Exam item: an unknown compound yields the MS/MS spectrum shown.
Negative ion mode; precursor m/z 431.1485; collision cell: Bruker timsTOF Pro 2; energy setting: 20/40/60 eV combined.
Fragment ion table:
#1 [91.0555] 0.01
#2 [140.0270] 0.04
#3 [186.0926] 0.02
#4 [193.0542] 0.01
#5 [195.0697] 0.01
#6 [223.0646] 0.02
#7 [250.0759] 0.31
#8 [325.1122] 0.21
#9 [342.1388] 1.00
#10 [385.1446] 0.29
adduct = [M+HCOO]-
neutral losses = CH2O2 (formic acid from the adduct) to 385.1446
formula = C20H23ClN4O2
groups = amide, aniline nitrogen, urea, benzene ring, pyrrolidine, aryl chloride
smiles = NC(=O)NC(Cc1ccccc1)C(=O)NC1CCN(c2ccc(Cl)cc2)C1
